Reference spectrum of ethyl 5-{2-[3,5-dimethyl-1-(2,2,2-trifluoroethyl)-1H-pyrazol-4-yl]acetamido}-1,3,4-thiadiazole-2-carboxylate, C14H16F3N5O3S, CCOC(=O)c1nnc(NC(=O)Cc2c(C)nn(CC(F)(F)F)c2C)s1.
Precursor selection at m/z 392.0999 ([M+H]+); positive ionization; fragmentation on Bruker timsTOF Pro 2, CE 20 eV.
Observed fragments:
127.992 : 5 | 146.002 : 3 | 174.034 : 30 | 191.080 : 23 | 219.075 : 100 | 261.096 : 8 | 346.059 : 7 | 364.069 : 2 | 392.101 : 81
CCS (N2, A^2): 189.0
